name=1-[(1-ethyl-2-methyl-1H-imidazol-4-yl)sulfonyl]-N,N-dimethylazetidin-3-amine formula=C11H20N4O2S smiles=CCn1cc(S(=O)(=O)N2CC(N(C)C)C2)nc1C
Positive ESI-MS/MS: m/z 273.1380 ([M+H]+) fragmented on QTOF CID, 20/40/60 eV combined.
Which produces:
Strong: 84.0815,173.0383,228.0804,273.1385
Medium: 99.0919,109.0767,123.0918,202.0647
Ion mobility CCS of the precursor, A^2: 162.7
